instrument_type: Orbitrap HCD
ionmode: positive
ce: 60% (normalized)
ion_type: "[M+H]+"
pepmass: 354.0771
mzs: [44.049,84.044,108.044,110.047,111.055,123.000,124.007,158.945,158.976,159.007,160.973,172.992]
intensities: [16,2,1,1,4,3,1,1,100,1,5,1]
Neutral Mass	353.0698
Formula	C16H17Cl2N3O2
Name	3-amino-N-{1-[(3,4-dichlorophenyl)methyl]-6-oxo-1,6-dihydropyridin-3-yl}butanamide
Smiles	CC(N)CC(=O)Nc1ccc(=O)n(Cc2ccc(Cl)c(Cl)c2)c1
